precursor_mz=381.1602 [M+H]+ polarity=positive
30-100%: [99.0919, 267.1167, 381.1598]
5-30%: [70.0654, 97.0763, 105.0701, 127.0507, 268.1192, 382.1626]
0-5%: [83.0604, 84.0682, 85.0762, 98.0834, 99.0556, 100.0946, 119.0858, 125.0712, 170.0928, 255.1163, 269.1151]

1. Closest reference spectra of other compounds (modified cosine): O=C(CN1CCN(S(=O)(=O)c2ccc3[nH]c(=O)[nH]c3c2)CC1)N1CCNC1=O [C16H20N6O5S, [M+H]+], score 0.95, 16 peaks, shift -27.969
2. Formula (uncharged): C17H24N4O4S
3. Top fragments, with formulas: 267.1167 C13H19N2O2S+; 127.0507 C5H7N2O2+; 105.0701 C8H9+; 99.0919 C5H11N2+; 97.0763 C5H9N2+
4. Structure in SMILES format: c1cc(S(=O)(=O)N2CCN(CC(=O)N3CCNC3=O)CC2)c(C)cc1C
5. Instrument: Bruker timsTOF Pro 2
6. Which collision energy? stepped 20/40/60 eV
7. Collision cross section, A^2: 193.0
